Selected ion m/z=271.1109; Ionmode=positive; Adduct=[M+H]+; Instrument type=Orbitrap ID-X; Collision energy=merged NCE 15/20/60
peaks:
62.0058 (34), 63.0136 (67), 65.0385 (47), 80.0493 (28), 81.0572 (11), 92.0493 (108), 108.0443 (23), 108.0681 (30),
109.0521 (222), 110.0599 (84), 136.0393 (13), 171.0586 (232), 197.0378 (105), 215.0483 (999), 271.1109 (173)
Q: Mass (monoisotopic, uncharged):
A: 270.1038
Q: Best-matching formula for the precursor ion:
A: C12H19N2O3S+
Q: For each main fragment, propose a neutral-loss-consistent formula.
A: 215.0483 C8H11N2O3S+; 197.0378 C8H9N2O2S+; 171.0586 C7H11N2OS+; 110.0599 C6H8NO+; 109.0521 C6H7NO+; 92.0493 C6H6N+; 65.0385 C5H5+; 62.0058 CH4NS+
Q: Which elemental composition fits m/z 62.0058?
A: CH4NS+
Q: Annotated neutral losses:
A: C4H8 (butene) to 215.0483; C5H8O2 (C5H8O2 (Boc group as isobutene + CO2)) to 171.0586
Q: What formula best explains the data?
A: C12H18N2O3S
Q: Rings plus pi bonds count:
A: 5
Q: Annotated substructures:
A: carbamate, benzene ring
Q: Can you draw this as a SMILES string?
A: CC(C)(C)OC(=O)Nc1cccc(S(C)(=N)=O)c1
